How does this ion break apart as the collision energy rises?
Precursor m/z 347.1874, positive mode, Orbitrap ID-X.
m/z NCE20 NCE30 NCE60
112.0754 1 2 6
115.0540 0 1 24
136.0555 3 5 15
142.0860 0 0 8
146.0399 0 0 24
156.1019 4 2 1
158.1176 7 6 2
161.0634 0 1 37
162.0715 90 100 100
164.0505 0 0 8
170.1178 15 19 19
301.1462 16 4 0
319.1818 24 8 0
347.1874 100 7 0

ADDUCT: [M+H]+
FORMULA: C18H23FN4O2
SMILES: CCOC(=O)C1CCN(Cc2nnn(-c3ccc(F)cc3)c2C)CC1
NAME: ETHYL 1-{[1-(4-FLUOROPHENYL)-5-METHYL-1H-1,2,3-TRIAZOL-4-YL]METHYL}PIPERIDINE-4-CARBOXYLATE
